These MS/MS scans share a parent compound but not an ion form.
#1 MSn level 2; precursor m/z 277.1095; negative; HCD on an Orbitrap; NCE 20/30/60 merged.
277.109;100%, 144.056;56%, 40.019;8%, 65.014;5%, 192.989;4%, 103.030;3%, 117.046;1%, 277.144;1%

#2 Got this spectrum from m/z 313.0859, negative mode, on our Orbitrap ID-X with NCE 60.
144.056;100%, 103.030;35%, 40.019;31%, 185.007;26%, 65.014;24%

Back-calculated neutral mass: 278.1168 from 277.1095 as [M-H]-, 278.1165 from 313.0859 as [M+Cl]-.
formula	C16H14N4O
fragments	from the [M+Cl]- precursor, 144.056 C8H6N3-, 65.014 C3HN2-, 40.019 C2H2N-
smiles	O=C(NCc1ccccc1)c1cc(-c2ccncc2)n[nH]1
